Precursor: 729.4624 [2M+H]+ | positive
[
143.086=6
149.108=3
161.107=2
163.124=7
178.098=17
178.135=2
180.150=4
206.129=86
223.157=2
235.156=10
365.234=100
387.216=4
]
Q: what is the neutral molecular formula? C22H28N4O. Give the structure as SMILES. CCn1cc(C2CCN(C(=O)NC3C4CCc5ccccc5C43)CC2)cn1. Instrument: Bruker timsTOF Pro 2. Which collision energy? 20/40/60 eV combined. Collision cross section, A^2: 281.6.
